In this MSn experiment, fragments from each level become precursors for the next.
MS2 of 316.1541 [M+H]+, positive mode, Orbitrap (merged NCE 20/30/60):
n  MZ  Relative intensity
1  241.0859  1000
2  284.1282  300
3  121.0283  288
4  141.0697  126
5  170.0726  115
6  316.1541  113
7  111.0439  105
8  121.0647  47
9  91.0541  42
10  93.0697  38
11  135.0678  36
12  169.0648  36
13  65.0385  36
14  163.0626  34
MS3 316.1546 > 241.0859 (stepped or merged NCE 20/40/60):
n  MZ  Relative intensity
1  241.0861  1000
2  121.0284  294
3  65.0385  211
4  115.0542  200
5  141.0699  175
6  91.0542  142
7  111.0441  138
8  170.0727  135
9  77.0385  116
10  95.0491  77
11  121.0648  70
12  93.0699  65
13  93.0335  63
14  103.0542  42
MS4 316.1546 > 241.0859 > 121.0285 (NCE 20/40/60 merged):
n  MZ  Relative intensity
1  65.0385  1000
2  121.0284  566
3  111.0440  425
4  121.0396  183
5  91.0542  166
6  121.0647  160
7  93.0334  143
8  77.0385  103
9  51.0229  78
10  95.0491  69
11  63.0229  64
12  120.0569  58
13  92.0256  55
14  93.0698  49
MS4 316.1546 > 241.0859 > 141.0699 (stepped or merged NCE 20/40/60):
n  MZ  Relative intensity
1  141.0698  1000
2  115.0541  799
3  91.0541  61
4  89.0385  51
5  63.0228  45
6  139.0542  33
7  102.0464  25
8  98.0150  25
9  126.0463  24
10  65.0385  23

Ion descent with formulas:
C18H22NO4+ -(C3H9NO)-> C15H13O3+ -(C8H8O)-> C7H5O2+
Assigned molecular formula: C18H21NO4. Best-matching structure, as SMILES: COCCNC(=O)c1cccc(OCCOc2ccccc2)c1.
